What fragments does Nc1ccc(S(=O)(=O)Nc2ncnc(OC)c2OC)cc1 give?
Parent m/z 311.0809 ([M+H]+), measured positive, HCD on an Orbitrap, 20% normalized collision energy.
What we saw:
- low [0-5%]: 140.0454	154.0610	155.0689
- mid [5-30%]: 92.0494	108.0443	156.0765	245.1031
- high [30-100%]: 156.0112	311.0805
